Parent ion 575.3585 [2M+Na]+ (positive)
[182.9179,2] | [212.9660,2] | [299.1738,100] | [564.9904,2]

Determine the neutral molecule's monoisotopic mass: 276.1838. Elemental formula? C16H24N2O2. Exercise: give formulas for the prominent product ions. 299.1738 C16H24N2NaO2+. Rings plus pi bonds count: 6. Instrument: Bruker timsTOF Pro 2. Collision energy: 20 eV. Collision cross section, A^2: 239.1.
